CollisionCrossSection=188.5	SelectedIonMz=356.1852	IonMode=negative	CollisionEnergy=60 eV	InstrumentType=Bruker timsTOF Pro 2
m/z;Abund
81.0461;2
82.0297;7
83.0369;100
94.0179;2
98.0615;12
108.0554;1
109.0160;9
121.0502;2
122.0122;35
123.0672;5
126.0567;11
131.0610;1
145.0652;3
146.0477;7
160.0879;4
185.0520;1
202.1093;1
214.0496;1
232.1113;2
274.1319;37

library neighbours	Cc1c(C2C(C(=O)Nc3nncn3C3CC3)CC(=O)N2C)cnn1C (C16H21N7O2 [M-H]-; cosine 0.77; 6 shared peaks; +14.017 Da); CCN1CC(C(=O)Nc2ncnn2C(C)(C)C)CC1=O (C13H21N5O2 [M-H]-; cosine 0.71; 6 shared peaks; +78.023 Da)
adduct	[M-H]-
neutral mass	357.1913
formula	C17H23N7O2
fragments	126.0567 C6H8NO2-, 109.0160 C3HN4O-, 98.0615 C5H8NO-, 83.0369 C2H3N4-, 82.0297 C4H4NO-
rdbe	10
groups	amide, lactam, pyrazole
smiles	CCN1C(=O)CC(C(=O)Nc2nncn2C2CC2)C1c1cnn(C)c1C
